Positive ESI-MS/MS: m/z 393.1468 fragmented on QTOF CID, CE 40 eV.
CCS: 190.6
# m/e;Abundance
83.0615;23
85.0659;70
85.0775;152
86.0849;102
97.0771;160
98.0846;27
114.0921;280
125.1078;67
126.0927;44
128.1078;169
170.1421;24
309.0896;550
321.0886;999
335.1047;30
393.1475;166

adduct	[M+H]+
neutral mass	392.1381
precursor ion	C17H24F3N2O3S+
fragments	321.0886 C13H16F3N2O2S+, 309.0896 C12H16F3N2O2S+, 114.0921 C6H12NO+
formula	C17H23F3N2O3S
rdbe	6
groups	tertiary amine; sulfonamide; benzene ring; piperazine; trifluoromethyl
smiles	C1CC(N2CCN(S(=O)(=O)c3ccc(CC(F)(F)F)cc3)CC2)CCO1
